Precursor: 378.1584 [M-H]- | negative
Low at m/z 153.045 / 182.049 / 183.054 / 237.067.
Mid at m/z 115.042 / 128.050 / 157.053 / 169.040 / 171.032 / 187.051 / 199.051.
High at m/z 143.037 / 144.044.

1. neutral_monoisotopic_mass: 379.1644
2. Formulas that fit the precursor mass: C13H27F2NO9 (+0.8 ppm), C12H23ClFN9O2 (+2.5 ppm), C20H21N5O3 (+3.3 ppm), C11H24F3N5O6 (-5.8 ppm), C14H23F6N3O2 (-9.9 ppm); 75 CHNOPSFCl formulas within 10 ppm
3. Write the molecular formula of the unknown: C20H21N5O3
4. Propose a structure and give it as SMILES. Cn1ccnc1CN(C(=O)CNC(=O)c1cnc2ccccc2c1O)C1CC1
5. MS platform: Bruker timsTOF Pro 2
6. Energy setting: 60 eV
7. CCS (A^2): 196.6
